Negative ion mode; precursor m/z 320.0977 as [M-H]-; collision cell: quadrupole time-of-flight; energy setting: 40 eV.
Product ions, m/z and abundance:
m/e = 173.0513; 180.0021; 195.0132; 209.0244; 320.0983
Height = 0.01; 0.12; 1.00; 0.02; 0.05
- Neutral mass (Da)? 321.1044
- Formulas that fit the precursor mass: C9H16F5N5S (+1.0 ppm), C16H17ClFN3O (+1.7 ppm), C11H19F4NO3S (+8.7 ppm), C9H16FN7O3S (+9.5 ppm); 49 CHNOPSFCl formulas within 10 ppm
- Candidate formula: C16H17ClFN3O
- Main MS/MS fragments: 195.0132 C9H5ClFN2-; 180.0021 C9H4ClFN-
- Enter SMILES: c1cnc2c(F)cc(Cl)cc2c1NCC1CCN(C)C(=O)C1
